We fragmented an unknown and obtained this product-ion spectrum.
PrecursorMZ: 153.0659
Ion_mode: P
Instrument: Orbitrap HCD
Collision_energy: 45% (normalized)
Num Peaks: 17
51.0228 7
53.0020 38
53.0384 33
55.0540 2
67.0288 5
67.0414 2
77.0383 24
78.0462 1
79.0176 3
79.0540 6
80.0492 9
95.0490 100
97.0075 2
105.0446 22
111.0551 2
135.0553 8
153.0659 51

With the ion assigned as [M+H]+, the free molecule has mass 153.0659 - 1.0073 = 152.0586.
Of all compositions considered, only C7H8N2O2 agrees within 5 ppm (error +0.3 ppm, RDBE 5).
Fragment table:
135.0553 C7H7N2O+, loss of water (H2O)
105.0446 C6H5N2+, loss of CH4O2
67.0288 C3H3N2+, loss of C4H6O2
Putative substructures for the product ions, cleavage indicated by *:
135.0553 *C(=O)c1cc(C2CC2)[nH]n1
105.0446 *c1cc(C2CC2)[nH]n1
67.0288 *c1cc(*)[nH]n1
Verdict: O=C(O)c1cc(C2CC2)[nH]n1 (formula C7H8N2O2).
